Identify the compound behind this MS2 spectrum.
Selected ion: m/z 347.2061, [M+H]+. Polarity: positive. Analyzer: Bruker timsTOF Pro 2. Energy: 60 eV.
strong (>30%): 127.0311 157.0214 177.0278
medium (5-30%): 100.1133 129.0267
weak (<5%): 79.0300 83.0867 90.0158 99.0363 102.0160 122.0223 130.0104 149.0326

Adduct [M+H]+ -> M = 347.2061 - 1.0073 = 346.1988 Da
formula_candidates=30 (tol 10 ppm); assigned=C16H25F3N4O; error=+2.2 ppm; rdbe=5
Diagnostic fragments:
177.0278 C6H4F3N2O+, loss of C10H22N2
157.0214 C6H3F2N2O+, loss of C10H23FN2
100.1133 C6H14N+, loss of C10H12F3N3O
Identity: N-[2-methyl-2-(3-methylpiperidin-1-yl)propyl]-1-(2,2,2-trifluoroethyl)-1H-pyrazole-5-carboxamide, C16H25F3N4O, structure CC1CCCN(C(C)(C)CNC(=O)c2ccnn2CC(F)(F)F)C1.
